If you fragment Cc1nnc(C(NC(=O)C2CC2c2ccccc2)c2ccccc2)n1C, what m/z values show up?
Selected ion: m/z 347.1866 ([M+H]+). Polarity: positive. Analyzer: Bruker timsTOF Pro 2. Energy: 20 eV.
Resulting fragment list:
{"x": [98.072, 106.065, 145.066, 186.104, 203.130, 242.129, 250.123, 347.187],
 "i": [43, 3, 6, 64, 100, 11, 2, 77],
 "ion": ["C4H8N3+", "C7H8N+", "C10H9O+", "C11H12N3+", "C11H15N4+", "C14H16N3O+", "C17H16NO+", "C21H23N4O+"]}
